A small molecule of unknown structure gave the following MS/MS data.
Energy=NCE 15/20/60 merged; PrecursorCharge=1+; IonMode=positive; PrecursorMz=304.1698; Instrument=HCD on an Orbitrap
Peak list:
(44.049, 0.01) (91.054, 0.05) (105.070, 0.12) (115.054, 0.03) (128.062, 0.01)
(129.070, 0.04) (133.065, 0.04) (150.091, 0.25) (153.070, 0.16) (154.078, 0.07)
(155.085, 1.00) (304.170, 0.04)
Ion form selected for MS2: [M+H]+. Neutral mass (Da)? 303.1623. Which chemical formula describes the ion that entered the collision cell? C21H22NO+. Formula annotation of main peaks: 155.085 C12H11+; 154.078 C12H10+; 153.070 C12H9+; 150.091 C9H12NO+; 133.065 C9H9O+; 129.070 C10H9+; 105.070 C8H9+; 91.054 C7H7+. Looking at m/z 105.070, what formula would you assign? C8H9+. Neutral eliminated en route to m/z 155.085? C9H11NO. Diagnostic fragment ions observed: 91.054 = benzyl/tropylium. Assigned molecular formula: C21H21NO. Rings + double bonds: 12. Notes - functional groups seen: amide, benzene ring. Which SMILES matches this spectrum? CC(NC(=O)CCc1ccccc1)c1ccc2ccccc2c1.
